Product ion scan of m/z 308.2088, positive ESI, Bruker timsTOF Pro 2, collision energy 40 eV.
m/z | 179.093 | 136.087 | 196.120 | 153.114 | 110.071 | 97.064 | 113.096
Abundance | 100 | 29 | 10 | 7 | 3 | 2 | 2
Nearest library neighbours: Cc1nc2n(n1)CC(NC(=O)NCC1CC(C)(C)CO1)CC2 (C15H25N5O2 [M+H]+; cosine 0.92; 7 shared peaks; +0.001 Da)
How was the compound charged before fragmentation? [M+H]+
Neutral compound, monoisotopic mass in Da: 307.2008
What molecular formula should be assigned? C15H25N5O2
For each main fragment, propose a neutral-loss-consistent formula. 196.120 C8H14N5O+, 179.093 C8H11N4O+, 153.114 C7H13N4+, 136.087 C7H10N3+
What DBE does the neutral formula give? 6
Give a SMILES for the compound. C1C(NC(=O)NC2(CCC)CCOC2)CCc2nc(C)nn21
